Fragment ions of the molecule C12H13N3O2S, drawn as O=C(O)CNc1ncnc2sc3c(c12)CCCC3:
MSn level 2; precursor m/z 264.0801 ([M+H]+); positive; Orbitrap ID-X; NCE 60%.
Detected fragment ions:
mz: 218.075, h: 744, id: C11H12N3S+; mz: 207.058, h: 42; mz: 191.063, h: 46, id: C10H11N2S+; mz: 190.043, h: 232, id: C9H8N3S+; mz: 174.037, h: 1000, id: C10H8NS+;
mz: 163.032, h: 77, id: C8H7N2S+; mz: 157.076, h: 66; mz: 133.010, h: 286
